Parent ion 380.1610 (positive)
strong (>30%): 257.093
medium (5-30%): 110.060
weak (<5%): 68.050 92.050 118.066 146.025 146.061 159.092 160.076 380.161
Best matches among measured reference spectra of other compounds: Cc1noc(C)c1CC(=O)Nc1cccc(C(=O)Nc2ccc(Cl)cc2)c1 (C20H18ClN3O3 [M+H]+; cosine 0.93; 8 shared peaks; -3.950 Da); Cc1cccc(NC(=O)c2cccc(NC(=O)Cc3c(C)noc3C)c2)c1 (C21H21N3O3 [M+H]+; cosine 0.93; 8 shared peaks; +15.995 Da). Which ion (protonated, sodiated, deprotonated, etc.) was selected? [M+H]+. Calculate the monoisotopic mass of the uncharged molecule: 379.1532. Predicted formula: C21H21N3O4. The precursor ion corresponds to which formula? C21H22N3O4+. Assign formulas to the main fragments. 257.093 C14H13N2O3+, 118.066 C8H8N+, 110.060 C6H8NO+. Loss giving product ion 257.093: C7H9NO. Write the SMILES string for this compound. COc1cccc(NC(=O)c2cccc(NC(=O)Cc3c(C)noc3C)c2)c1. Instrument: Bruker timsTOF Pro 2. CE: 20/40/60 eV combined. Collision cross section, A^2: 194.7.
